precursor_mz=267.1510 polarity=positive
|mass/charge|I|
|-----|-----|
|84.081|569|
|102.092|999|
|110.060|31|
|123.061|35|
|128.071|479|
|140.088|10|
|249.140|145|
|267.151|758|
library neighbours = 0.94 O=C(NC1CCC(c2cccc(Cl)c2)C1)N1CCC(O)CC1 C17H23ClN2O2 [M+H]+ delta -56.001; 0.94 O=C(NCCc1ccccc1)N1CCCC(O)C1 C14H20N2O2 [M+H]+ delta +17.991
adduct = [M+H]+
formula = C14H19FN2O2
fragments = 249.140 C14H18FN2O+; 128.071 C6H10NO2+; 123.061 C8H8F+; 110.060 C6H8NO+; 102.092 C5H12NO+; 84.081 C5H10N+
neutral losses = H2O (water) to 249.140
diagnostic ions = 84.081 = tetrahydropyridinium (piperidine type)
smiles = O=C(NCCc1ccc(F)cc1)N1CCC(O)CC1
instrument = Bruker timsTOF Pro 2
collision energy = 20 eV
ccs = 160.3
